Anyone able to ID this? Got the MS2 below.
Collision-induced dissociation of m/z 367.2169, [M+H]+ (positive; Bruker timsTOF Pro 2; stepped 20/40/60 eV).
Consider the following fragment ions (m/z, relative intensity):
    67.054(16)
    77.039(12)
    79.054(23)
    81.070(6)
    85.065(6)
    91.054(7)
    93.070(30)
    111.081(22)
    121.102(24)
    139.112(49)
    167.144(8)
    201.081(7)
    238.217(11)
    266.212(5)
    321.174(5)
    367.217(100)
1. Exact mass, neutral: 366.2089
2. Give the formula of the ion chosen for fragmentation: C18H31N4O2S+
3. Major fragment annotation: 139.112 C9H15O+; 121.102 C9H13+; 93.070 C7H9+
4. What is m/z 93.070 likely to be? C7H9+
5. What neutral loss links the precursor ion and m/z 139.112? C9H16N4OS
6. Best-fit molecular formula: C18H30N4O2S
7. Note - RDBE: 6
8. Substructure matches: amide; tertiary amine
9. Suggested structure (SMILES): CCCN(CC(=O)Nc1nncs1)C1CC(OCC)C12CCCCC2
